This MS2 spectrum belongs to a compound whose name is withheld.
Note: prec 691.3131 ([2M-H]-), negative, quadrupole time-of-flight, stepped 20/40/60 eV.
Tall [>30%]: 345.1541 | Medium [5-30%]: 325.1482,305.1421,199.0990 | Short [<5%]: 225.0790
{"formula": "C18H20F2N4O", "groups": "amide, benzene ring", "smiles": "O=C(CC1CCCC1(F)F)Nc1cccc(-c2nc(C3CC3)n[nH]2)c1"}
